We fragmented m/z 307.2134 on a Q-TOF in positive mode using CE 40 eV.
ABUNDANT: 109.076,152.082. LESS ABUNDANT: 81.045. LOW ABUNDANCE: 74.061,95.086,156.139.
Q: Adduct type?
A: [M+H]+
Q: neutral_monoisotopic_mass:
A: 306.2056
Q: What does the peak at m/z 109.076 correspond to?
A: C6H9N2+
Q: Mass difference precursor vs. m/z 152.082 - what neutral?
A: C9H17NO
Q: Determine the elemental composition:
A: C16H26N4O2
Q: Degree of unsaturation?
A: 6
Q: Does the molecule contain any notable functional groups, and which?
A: urea; imidazole
Q: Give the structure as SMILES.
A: CCn1ccnc1CNC(=O)N1CCOCC(C2CCC2)C1
